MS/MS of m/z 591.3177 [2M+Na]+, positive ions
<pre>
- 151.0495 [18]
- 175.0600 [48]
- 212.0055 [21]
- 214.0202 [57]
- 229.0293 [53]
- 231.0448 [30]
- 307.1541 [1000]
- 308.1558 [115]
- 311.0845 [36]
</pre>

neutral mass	284.1637
formula	C16H20N4O
fragments	307.1541 C16H20N4NaO+, 175.0600 C6H8N4NaO+
smiles	Cc1n[nH]c(CC(=O)N2CC(C)(C)C2c2ccccc2)n1
instrument	Bruker timsTOF Pro 2
collision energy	60 eV
ccs	246.3
